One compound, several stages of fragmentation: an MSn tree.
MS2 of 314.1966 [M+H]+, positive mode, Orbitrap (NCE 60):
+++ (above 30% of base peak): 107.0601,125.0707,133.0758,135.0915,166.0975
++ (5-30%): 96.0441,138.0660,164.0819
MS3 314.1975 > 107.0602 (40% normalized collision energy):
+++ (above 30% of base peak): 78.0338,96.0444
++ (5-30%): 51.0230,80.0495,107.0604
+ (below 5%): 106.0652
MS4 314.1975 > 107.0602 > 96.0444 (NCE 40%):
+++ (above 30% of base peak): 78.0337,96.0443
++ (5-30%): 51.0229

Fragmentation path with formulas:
C17H24N5O+ -(C11H17N3O)-> C6H7N2+
Formula: C17H23N5O
Smiles: CCOc1cc(N2CCCN(c3ccccn3)CC2)nc(C)n1
